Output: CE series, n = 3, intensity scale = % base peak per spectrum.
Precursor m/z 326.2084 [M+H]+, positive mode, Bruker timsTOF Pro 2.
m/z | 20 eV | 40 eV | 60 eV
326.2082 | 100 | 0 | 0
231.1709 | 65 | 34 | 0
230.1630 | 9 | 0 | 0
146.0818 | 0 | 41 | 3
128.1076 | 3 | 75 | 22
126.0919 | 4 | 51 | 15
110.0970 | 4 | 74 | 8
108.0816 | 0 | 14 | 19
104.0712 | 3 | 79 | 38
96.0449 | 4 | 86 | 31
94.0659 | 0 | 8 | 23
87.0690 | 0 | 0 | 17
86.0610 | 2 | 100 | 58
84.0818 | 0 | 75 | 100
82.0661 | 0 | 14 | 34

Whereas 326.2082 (C16H28N3O4+) is the most intense fragment under gentle conditions, 84.0818 (C5H10N+) prevails under harsh ones.
FRAGMENTS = 231.1709 C11H23N2O3+, 146.0818 C6H12NO3+, 128.1076 C7H14NO+, 126.0919 C7H12NO+, 110.0970 C7H12N+, 108.0816 C7H10N+, 104.0712 C4H10NO2+, 96.0449 C5H6NO+
FORMULA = C16H27N3O4
SMILES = Cc1oncc1CN1CC(COCC(=O)N(C)C)OC(C)(C)C1
NAME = 2-({6,6-dimethyl-4-[(5-methyl-1,2-oxazol-4-yl)methyl]morpholin-2-yl}methoxy)-N,N-dimethylacetamide
